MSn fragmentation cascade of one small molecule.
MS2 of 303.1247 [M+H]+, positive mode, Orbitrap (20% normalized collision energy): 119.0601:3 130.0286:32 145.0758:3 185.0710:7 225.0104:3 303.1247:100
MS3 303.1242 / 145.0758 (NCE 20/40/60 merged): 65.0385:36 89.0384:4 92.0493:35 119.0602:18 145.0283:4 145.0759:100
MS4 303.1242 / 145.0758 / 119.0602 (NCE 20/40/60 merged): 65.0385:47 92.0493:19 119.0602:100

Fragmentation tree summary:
C18H15N4O+, minus C9H6N2O gives C9H9N2+, minus C2H2 gives C7H7N2+
formula: C18H14N4O
smiles: N#Cc1cccc(C(=O)N2CC(n3cnc4ccccc43)C2)c1
